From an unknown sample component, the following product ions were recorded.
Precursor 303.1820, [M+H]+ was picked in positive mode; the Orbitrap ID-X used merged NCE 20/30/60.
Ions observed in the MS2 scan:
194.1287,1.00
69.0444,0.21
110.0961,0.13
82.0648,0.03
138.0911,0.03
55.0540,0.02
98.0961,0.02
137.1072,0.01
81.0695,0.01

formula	C16H22N4O2
smiles	Cc1cc(OCC2CCN(Cc3nc(C)no3)CC2)ccn1
